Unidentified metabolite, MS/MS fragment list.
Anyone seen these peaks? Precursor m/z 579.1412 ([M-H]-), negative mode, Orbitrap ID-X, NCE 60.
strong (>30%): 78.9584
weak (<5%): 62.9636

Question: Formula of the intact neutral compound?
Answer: C23H26FN6O9P
Question: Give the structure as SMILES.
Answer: COc1cc(Nc2ncc(F)c(Nc3ccc4c(n3)N(COP(=O)(O)O)C(=O)C(C)(C)O4)n2)cc(OC)c1OC
Question: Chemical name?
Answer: Fostamatinib
